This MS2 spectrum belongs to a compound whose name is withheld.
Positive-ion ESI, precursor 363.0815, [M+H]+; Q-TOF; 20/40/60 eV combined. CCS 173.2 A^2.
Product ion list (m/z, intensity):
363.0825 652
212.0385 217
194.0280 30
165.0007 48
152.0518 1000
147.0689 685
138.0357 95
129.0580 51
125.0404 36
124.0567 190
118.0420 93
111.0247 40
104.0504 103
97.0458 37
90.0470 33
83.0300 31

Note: [M+H]+ assumed; M = 363.0815 - 1.0073 = 362.0742 Da.
Within 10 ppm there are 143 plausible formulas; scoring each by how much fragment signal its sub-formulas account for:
C10H15FN8O2S2 -0.3 ppm, 100%
C15H9F3N6O2 +0.9 ppm, 100%
C11H14F4N2O7 +1.4 ppm, 100%
C17H15FN2O4S +1.6 ppm, 100%
C12H10F4N6O3 -2.3 ppm, 100%
Both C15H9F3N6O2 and C17H15FN2O4S rationalize the MS/MS pattern to the same extent, and the correct formula is C17H15FN2O4S (+1.6 ppm, RDBE 11).
Fragment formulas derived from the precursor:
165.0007 C8H5O2S+, loss of C9H11FN2O2
152.0518 C8H10NS+, loss of C9H6FNO4
138.0357 C7H5FNO+, loss of C10H11NO3S
124.0567 C7H7FN+, loss of C10H9NO4S
111.0247 C6H4FO+, loss of C11H12N2O3S
Rough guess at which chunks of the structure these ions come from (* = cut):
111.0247 *Oc1cc(F)ccc1*
Note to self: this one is O=C1NCCc2ccc(S(=O)(=O)N3CCOc4cc(F)ccc43)cc21, C17H15FN2O4S.
